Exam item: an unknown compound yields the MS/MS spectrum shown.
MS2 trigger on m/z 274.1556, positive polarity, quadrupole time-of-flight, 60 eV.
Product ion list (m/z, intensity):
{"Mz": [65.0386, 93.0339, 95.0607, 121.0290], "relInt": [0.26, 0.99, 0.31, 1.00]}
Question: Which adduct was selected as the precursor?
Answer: [M+H]+
Question: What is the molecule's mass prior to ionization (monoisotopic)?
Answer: 273.1477
Question: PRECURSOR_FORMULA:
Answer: C15H20N3O2+
Question: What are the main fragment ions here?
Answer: 121.0290 C7H5O2+, 95.0607 C5H7N2+, 93.0339 C6H5O+
Question: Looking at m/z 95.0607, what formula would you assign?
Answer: C5H7N2+
Question: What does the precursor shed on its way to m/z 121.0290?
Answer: C8H15N3
Question: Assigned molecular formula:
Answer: C15H19N3O2
Question: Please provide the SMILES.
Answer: CN(Cc1nccn1C)C(=O)c1ccc(OCC)cc1
